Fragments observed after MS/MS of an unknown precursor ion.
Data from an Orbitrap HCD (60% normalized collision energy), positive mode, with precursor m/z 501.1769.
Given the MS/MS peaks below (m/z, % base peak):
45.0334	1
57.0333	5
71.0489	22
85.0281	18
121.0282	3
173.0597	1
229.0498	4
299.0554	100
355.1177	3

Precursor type [M+H]+; M(neutral) = 501.1769 - 1.0073 = 500.1696 Da.
How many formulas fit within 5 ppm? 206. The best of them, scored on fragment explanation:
C27H24N4O6 +0.1 ppm, 100%
C18H26FN8O6P -0.1 ppm, 100%
C19H26ClFN8O5 -0.5 ppm, 100%
C26H28O10 +2.8 ppm, 100%
Fragment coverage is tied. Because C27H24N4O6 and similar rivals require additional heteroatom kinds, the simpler C26H28O10 is chosen (+2.8 ppm; RDBE 13).
Working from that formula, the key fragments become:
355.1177 C20H19O6+, loss of an anhydro-deoxyhexose (C6H10O4)
299.0554 C16H11O6+, loss of C10H18O4
229.0498 C13H9O4+, loss of C13H20O6
85.0281 C4H5O2+, loss of C22H24O8
71.0489 C4H7O+, loss of C22H22O9
57.0333 C3H5O+, loss of C23H24O9
Give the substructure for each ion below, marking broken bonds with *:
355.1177 *Oc1c(-c2ccc(O)cc2)oc2c(CC=C(C)C)c(O)cc(O)c2c1=O
299.0554 *Cc1c(O)cc(O)c2c(=O)c(O*)c(-c3ccc(O)cc3)oc12
85.0281 *C(C)C(O)C(*)O
57.0333 *C(C)C(*)O
Pathway/superclass/class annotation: Shikimates and Phenylpropanoids; Flavonoids
Top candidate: Baohuoside II, C26H28O10, SMILES Oc1cc(O)c(CC=C(C)C)c2oc(-c3ccc(O)cc3)c(OC3OC(C)C(O)C(O)C3O)c(=O)c12
